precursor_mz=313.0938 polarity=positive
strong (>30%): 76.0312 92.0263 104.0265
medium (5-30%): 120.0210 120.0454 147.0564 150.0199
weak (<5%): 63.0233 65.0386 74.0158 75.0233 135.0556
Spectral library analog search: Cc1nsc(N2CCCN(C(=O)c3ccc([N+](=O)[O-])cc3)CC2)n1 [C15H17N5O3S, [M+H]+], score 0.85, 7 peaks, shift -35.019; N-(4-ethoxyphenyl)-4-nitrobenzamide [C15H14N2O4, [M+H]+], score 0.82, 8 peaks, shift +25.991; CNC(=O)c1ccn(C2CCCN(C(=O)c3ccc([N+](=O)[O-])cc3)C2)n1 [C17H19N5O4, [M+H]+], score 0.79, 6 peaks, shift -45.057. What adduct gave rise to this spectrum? [M+H]+. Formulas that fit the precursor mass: C15H12N4O4 (+2.1 ppm), C7H13F5N4O4 (+2.7 ppm), C9H13N8O3P (+5.4 ppm), C14H16O8 (+6.4 ppm), C14H15F2N2O2P (+8.3 ppm); 55 CHNOPSFCl formulas within 10 ppm. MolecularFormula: C15H12N4O4. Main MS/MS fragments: 147.0564 C8H7N2O+, 120.0454 C7H6NO+, 76.0312 C6H4+. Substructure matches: amide; nitro; benzene ring; furan; pyrimidine. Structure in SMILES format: c1(C(=O)Nc2ncnc3oc(C)c(C)c23)ccc([N+](=O)[O-])cc1. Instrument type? Bruker timsTOF Pro 2. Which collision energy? 60 eV. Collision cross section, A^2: 171.6.
